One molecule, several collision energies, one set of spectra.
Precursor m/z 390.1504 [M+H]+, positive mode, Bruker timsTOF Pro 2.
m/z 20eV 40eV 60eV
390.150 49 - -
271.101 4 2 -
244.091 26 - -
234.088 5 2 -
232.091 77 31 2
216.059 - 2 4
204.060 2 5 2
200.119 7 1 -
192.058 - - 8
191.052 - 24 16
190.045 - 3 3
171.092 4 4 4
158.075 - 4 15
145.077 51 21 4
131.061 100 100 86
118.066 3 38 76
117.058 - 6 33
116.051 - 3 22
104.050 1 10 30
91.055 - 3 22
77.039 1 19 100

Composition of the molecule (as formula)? C20H19N7S
Give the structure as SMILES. c1(C)ccccc1-c1nnc(SCc2nnnn2-c2ccccc2)n1CC=C
